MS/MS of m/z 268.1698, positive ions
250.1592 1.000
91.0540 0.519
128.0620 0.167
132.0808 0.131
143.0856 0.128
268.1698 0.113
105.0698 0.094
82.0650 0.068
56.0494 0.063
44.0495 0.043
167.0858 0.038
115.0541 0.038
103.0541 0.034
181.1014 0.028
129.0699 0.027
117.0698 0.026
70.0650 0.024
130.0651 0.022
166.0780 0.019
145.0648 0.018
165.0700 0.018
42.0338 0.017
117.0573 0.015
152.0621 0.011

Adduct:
[M+H]+
Candidate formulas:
C18H21NO (+0.8 ppm), C8H19F2N7O (+2.3 ppm), C10H25N3O3S (+3.2 ppm), C15H22FNO2 (-3.5 ppm); 5 CHNOPSFCl formulas within 5 ppm
MolecularFormula:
C18H21NO
Key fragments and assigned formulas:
250.1592 C18H20N+; 128.0620 C10H8+; 91.0540 C7H7+
Which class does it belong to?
Diphenylmethanes
Anyone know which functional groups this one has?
alcohol; secondary amine; benzene ring; piperidine
Write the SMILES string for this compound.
OC(c1ccccc1)(c1ccccc1)C1CCNCC1
Give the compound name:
Azacyclonol
Which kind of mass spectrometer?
Orbitrap ID-X
Collision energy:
NCE 15/20/60 merged
